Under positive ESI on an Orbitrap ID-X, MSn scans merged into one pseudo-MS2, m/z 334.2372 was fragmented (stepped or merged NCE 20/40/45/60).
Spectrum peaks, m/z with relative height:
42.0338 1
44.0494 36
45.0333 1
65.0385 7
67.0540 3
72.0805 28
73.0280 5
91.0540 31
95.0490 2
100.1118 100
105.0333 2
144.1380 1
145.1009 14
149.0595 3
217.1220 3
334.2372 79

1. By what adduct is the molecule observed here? [M+H]+
2. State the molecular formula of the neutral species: C20H31NO3
3. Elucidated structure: CCN(CC)CCOCCOC(=O)C1(c2ccccc2)CCCC1
4. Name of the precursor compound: carbetapentane
